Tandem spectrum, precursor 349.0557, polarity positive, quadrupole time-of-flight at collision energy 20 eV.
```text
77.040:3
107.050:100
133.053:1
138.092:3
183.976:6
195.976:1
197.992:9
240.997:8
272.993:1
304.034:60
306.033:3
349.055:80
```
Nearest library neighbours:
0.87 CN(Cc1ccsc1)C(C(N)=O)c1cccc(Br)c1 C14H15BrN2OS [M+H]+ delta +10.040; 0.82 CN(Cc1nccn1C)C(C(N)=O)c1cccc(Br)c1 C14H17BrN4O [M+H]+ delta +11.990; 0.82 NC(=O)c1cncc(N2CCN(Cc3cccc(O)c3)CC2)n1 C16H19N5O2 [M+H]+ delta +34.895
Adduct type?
[M+H]+
Assigned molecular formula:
C16H17BrN2O2
Main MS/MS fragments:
304.034 C15H15BrNO+, 197.992 C8H9BrN+, 107.050 C7H7O+
What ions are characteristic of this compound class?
77.040 = phenyl
Annotated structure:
CN(Cc1cccc(O)c1)C(C(N)=O)c1cccc(Br)c1
State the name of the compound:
2-(3-bromophenyl)-2-{[(3-hydroxyphenyl)methyl](methyl)amino}acetamide
